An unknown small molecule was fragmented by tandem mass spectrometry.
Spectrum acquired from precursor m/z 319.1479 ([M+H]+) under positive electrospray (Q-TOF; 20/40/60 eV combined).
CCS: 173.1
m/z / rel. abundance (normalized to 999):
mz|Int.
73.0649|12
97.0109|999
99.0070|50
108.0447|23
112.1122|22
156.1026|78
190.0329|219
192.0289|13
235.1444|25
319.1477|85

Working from [M+H]+: M = 319.1479 - 1.0073 = 318.1406 Da.
The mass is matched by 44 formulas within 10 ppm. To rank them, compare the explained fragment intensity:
C17H22N2O2S +1.3 ppm, 96%
C12H23ClN6S +4.0 ppm, 89%
C14H23FN2O3S -2.3 ppm, 80%
Since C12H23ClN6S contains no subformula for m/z 156.1026, and C17H22N2O2S yields C8H14NO2+, the latter is preferred.
Top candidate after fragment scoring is C17H22N2O2S at +1.3 ppm with RDBE 8.
Explaining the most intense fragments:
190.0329 C10H8NOS+, loss of C7H15NO
156.1026 C8H14NO2+, loss of C9H9NS
97.0109 C5H5S+, loss of C12H18N2O2
Substructure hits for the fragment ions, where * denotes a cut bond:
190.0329 *C(=O)c1cccn1Cc1cccs1
156.1026 *C(=O)N1CC(C)OC(C)(C)C1
97.0109 *Cc1cccs1
Result: 2,2,6-trimethyl-4-{1-[(thiophen-2-yl)methyl]-1H-pyrrole-2-carbonyl}morpholine | C17H22N2O2S | CC1CN(C(=O)c2cccn2Cc2cccs2)CC(C)(C)O1
